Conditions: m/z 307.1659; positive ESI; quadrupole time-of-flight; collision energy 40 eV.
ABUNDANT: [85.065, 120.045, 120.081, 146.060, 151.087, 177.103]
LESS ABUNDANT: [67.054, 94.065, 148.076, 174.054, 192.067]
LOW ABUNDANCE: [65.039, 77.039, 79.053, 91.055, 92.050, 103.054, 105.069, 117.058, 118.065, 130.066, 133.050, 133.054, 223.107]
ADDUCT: [M+H]+
FORMULA: C16H22N2O4
RDBE: 7
NAME: N-methyl-4-{2-[(oxolan-2-yl)methoxy]propanamido}benzamide
SMILES: CNC(=O)c1ccc(NC(=O)C(C)OCC2CCCO2)cc1
